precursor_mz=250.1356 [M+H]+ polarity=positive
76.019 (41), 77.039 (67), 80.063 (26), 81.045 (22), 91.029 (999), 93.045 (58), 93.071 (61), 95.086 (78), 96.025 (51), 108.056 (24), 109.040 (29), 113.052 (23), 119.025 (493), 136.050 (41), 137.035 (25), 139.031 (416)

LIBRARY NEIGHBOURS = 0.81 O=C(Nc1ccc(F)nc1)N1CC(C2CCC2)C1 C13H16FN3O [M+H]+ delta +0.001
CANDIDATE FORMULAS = C13H16FN3O (+2.3 ppm), C12H21ClFNO (-5.0 ppm), C13H19N3S (-6.6 ppm), C16H15N3 (+6.9 ppm), C6H13F2N9 (+8.5 ppm); 10 CHNOPSFCl formulas within 10 ppm
FORMULA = C13H16FN3O
SMILES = O=C(Nc1cccnc1F)N1CC2CCCCC21
INSTRUMENT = Bruker timsTOF Pro 2
COLLISION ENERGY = 60 eV
CCS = 156.0
